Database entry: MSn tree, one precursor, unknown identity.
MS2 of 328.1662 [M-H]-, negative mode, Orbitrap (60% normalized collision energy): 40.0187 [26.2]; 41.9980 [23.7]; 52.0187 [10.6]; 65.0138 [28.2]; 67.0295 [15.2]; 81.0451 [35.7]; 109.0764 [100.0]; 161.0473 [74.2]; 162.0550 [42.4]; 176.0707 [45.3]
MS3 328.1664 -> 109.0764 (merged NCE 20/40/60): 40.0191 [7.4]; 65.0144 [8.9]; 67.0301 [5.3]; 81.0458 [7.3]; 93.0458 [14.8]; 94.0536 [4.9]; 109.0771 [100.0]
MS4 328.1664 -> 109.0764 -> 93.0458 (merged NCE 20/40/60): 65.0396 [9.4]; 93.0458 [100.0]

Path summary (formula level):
C18H22N3O3- -(C12H13NO3)-> C6H9N2- -(CH4)-> C5H5N2-
Top-ranked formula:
C18H23N3O3
Deduced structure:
COc1cc2c(cc1OC)C(NC(=O)c1cc(C(C)C)[nH]n1)CC2
